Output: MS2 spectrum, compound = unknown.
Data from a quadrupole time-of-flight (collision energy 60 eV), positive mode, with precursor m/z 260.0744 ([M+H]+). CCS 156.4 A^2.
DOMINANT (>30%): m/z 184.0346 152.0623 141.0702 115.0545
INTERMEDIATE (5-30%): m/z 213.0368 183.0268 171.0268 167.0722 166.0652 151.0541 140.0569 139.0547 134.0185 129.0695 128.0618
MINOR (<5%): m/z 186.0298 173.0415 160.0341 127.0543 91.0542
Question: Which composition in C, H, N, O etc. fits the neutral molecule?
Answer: C14H13NO2S
Question: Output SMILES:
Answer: c1ccc2c(c1)CCc1cc(C(=O)NOC)sc1-2
Question: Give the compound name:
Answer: N-methoxy-4H,5H-naphtho[1,2-b]thiophene-2-carboxamide
